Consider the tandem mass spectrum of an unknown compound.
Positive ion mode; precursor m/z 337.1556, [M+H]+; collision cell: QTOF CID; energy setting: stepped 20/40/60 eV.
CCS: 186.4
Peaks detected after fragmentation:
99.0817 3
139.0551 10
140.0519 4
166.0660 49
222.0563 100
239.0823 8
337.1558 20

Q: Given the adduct [M+H]+, what is the neutral mass? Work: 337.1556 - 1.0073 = 336.1483 Da.
Considering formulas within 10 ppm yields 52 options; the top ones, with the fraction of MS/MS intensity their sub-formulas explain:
C11H22FN6O3P +2.4 ppm, 93%
C20H20N2O3 +2.8 ppm, 96%
C10H18F2N8O3 +4.0 ppm, 98%
C13H17FN8O2 +7.4 ppm, 98%
Tie-break: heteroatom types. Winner C20H20N2O3 (+2.8 ppm, RDBE 12); runner-up C10H18F2N8O3 needs more element kinds.
Annotated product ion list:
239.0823 C14H11N2O2+, loss of C6H10O
222.0563 C14H8NO2+, loss of C6H13NO
166.0660 C12H8N+, loss of C8H13NO3
Annotation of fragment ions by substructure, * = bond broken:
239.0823 *NC(=O)c1ccc2nc(-c3ccccc3)oc2c1
222.0563 *C(=O)c1ccc2nc(-c3ccccc3)oc2c1
ID: CC1(CNC(=O)c2ccc3nc(-c4ccccc4)oc3c2)CCCO1  FORMULA: C20H20N2O3
